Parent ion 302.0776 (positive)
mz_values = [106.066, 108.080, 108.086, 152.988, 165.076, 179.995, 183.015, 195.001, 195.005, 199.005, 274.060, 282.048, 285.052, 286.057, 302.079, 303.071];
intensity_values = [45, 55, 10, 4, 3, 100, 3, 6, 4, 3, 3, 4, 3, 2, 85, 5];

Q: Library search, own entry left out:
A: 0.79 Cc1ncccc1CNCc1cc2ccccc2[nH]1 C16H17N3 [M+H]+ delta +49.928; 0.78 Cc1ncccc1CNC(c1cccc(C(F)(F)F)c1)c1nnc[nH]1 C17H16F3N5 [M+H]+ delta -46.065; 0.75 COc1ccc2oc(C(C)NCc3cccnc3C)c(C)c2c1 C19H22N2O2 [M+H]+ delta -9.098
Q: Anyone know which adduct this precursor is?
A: [M+H]+
Q: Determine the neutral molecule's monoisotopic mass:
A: 301.0707
Q: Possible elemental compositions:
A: C15H15N3S2 (-1.4 ppm), C9H14F3N3O3S (-1.6 ppm), C17H16ClNS (+3.7 ppm); 47 CHNOPSFCl formulas within 10 ppm
Q: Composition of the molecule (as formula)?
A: C15H15N3S2
Q: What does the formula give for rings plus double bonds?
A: 10
Q: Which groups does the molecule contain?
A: secondary amine, pyridine, thiophene, thiazole
Q: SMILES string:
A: Cc1ccc(CNCc2csc(-c3cccs3)n2)cn1
Q: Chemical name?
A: [(6-methylpyridin-3-yl)methyl]({[2-(thiophen-2-yl)-1,3-thiazol-4-yl]methyl})amine
Q: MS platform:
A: Bruker timsTOF Pro 2
Q: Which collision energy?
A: 20 eV
Q: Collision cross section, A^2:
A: 158.7
